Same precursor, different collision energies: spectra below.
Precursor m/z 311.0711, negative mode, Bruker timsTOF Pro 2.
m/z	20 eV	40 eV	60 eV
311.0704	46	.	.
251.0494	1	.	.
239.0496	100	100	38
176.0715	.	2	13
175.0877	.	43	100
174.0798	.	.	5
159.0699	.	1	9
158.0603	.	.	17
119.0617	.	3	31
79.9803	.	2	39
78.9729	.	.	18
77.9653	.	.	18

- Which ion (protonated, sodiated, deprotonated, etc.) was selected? [M-H]-
- Composition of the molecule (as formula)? C13H16N2O5S
- Identify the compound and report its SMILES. O=C(O)CCNS(=O)(=O)c1ccc2c(c1)CCCC(=O)N2
